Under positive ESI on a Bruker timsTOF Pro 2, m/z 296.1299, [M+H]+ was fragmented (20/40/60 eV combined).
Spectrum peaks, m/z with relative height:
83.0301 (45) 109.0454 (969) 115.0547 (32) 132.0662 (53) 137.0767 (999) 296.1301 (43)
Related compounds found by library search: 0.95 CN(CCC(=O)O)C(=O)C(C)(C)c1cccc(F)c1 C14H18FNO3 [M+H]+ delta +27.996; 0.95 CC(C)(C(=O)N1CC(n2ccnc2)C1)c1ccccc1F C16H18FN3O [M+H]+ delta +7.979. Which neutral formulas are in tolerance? C12H19F2NO5 (-1.7 ppm), C15H18FNO4 (+2.2 ppm), C13H23F2NS2 (-4.7 ppm), C8H21N7OS2 (-7.7 ppm); 26 CHNOPSFCl formulas within 10 ppm. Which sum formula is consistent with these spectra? C15H18FNO4. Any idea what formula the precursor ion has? C15H19FNO4+. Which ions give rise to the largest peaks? 137.0767 C9H10F+, 132.0662 C5H10NO3+, 115.0547 C9H7+, 109.0454 C7H6F+. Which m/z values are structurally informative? 109.0454 = fluorobenzyl. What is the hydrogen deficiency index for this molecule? 7. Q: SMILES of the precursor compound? C1C(C(=O)O)OCCN1C(=O)C(C)(C)c1ccccc1F.
